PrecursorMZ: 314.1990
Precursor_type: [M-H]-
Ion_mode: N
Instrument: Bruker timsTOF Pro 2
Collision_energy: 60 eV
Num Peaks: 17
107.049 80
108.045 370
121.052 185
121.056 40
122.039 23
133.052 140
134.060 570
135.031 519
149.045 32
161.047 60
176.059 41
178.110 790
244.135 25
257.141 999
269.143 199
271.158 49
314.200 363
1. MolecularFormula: C17H25N5O
2. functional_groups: amide; secondary amine; aniline nitrogen; piperazine; pyrimidine
3. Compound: N-[2-(piperazin-1-yl)pyrimidin-5-yl]bicyclo[2.2.2]octane-2-carboxamide
4. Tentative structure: C1C2CCC(CC2)C1C(=O)Nc1cnc(N2CCNCC2)nc1
